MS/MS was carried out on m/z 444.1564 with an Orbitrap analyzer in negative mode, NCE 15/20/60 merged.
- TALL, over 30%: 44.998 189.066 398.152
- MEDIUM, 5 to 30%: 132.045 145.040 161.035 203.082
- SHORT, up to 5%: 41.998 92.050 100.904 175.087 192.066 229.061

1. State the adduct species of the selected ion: [M+HCOO]-
2. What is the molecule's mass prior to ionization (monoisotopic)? 399.1594
3. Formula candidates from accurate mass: C16H22F5N3O3 (+0.2 ppm), C21H22FN3O4 (-3.1 ppm), C14H22FN9O2S (-4.8 ppm), C23H26ClNO3 (-4.8 ppm); 59 CHNOPSFCl formulas within 5 ppm
4. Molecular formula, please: C21H22FN3O4
5. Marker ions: 41.998 = cyanate
6. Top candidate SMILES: CCn1c(=O)c2ccccc2n(CC(=O)NC(C)c2cc(F)ccc2OC)c1=O
